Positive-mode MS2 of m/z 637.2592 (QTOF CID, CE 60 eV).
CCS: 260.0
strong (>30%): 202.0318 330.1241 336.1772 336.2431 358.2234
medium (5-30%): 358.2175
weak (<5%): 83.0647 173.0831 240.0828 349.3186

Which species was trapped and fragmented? [2M+Na]+
Composition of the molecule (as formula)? C17H22ClNO2
How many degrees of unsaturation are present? 7
Name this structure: rac-2-{1-[(1R,2R)-2-(3-chlorophenyl)cyclopropanecarbonyl]piperidin-4-yl}ethan-1-ol
Propose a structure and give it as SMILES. C1CC(CCO)CCN1C(=O)C1CC1c1cccc(Cl)c1
